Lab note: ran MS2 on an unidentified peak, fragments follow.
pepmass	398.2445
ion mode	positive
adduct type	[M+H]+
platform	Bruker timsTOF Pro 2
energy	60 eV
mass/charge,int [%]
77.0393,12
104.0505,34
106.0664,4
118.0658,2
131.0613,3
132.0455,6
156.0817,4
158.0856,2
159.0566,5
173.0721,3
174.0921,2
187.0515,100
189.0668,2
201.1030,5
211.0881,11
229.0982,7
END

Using [M+H]+, the arithmetic 398.2445 - 1.0073 gives 397.2372 Da for M.
Candidate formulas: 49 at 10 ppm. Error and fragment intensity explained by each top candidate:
C16H31N9OS 0.0 ppm, 95%
C23H31N3O3 +1.7 ppm, 100%
C18H32ClN7O +3.9 ppm, 86%
On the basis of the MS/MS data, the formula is C23H31N3O3 (+1.7 ppm; 10 rings and double bonds).
Consistent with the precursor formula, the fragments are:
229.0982 C13H13N2O2+, loss of C10H19NO
211.0881 C13H11N2O+, loss of C10H21NO2
201.1030 C12H13N2O+, loss of C11H19NO2
187.0515 C10H7N2O2+, loss of C13H25NO
159.0566 C9H7N2O+, loss of C14H25NO2
104.0505 C7H6N+, loss of C16H26N2O3
77.0393 C6H5+, loss of C17H27N3O3; phenyl
Which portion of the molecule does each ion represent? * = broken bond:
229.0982 *C(=O)c1nn(-c2ccccc2)cc1OCCC
201.1030 *c1nn(-c2ccccc2)cc1OCCC
187.0515 *Oc1cn(-c2ccccc2)nc1C(*)=O
159.0566 *Oc1cn(-c2ccccc2)nc1*
It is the C23H31N3O3 compound drawn as CCCOc1cn(-c2ccccc2)nc1C(=O)NC1CCC2(CCOCC2)CC1.
